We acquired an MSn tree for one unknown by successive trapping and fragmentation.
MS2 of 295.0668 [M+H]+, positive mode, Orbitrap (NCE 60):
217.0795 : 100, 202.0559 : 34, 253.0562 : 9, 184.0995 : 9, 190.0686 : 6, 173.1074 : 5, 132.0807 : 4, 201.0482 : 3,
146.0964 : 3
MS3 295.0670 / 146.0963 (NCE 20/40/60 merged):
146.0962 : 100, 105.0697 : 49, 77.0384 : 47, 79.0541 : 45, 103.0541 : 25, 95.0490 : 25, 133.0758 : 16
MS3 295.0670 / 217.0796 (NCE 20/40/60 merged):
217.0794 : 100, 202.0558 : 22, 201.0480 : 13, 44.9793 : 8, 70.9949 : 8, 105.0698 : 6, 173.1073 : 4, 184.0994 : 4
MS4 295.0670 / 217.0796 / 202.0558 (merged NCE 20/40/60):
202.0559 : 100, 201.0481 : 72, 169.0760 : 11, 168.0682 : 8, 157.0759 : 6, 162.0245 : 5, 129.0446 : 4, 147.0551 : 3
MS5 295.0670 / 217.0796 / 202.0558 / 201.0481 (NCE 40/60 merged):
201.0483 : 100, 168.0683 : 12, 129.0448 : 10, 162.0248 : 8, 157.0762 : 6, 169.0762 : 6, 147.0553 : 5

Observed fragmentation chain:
C14H16ClN2OS+, minus C4H4ClNOS gives C10H12N+
C14H16ClN2OS+, minus C2H3ClO gives C12H13N2S+, minus CH3 gives C11H10N2S+, minus H gives C11H9N2S+
{"formula": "C14H15ClN2OS", "smiles": "CC(=O)N(c1ccc(C)c(C)c1)c1nc(CCl)cs1"}
